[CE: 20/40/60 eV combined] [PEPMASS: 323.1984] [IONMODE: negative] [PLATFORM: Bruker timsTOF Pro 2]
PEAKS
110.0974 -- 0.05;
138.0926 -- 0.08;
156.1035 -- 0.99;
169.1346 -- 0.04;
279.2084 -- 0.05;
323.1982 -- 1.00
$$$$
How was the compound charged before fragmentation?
[M-H]-
Formulas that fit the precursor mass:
C17H28N2O4 (+2.4 ppm), C15H33FN2S2 (-3.8 ppm), C17H29ClN4 (-7.4 ppm), C14H32N2O4S (-8.0 ppm), C15H27F3N2O2 (+9.9 ppm); 22 CHNOPSFCl formulas within 10 ppm
Elemental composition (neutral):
C17H28N2O4
Q: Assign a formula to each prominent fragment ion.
279.2084 C16H27N2O2-, 169.1346 C9H17N2O-, 156.1035 C8H14NO2-, 138.0926 C8H12NO-, 110.0974 C7H12N-
RDBE:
5
Report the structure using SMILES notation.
O=C(O)CCC1CCCCN1C(=O)CN1CCCCCCC1=O
